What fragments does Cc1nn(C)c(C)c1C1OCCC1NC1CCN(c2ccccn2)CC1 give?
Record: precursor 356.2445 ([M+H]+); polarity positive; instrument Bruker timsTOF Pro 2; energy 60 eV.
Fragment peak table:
78.034 → 0.302 "C5H4N+"
107.061 → 1.000 "C6H7N2+"
111.092 → 0.053 "C6H11N2+"
119.061 → 0.033 "C7H7N2+"
121.076 → 0.074 "C7H9N2+"
123.092 → 0.549 "C7H11N2+"
132.069 → 0.031 "C8H8N2+"
133.077 → 0.260 "C8H9N2+"
137.107 → 0.035 "C8H13N2+"
145.077 → 0.032 "C9H9N2+"
146.083 → 0.044 "C9H10N2+"
147.092 → 0.037 "C9H11N2+"
151.087 → 0.045 "C8H11N2O+"
161.108 → 0.076 "C10H13N2+"
163.124 → 0.082 "C10H15N2+"
181.134 → 0.049 "C10H17N2O+"
